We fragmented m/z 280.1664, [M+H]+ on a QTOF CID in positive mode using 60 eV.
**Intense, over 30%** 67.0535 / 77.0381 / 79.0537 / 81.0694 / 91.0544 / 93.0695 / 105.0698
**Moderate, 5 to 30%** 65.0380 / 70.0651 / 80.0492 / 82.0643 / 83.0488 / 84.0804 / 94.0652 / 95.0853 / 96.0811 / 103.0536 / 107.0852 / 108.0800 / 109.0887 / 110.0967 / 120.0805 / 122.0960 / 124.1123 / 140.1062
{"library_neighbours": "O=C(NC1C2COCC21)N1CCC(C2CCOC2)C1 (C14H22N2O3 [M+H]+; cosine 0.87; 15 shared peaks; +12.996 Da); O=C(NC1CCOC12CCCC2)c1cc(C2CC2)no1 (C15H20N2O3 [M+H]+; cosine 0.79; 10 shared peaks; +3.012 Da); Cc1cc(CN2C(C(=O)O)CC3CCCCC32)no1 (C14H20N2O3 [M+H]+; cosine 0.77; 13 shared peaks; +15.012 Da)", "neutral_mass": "279.1583", "candidate_formulas": "C12H26NO4P (-2.9 ppm), C14H21N3O3 (+3.0 ppm), C13H26ClNO3 (-3.6 ppm), C8H22N7O2P (+6.7 ppm); 12 CHNOPSFCl formulas within 10 ppm", "formula": "C14H21N3O3", "diagnostic_ions": "84.0804 = tetrahydropyridinium (piperidine type)", "name": "1-(5-methyl-1,2,4-oxadiazole-3-carbonyl)-3-(oxan-4-yl)piperidine", "smiles": "Cc1nc(C(=O)N2CCCC(C3CCOCC3)C2)no1"}
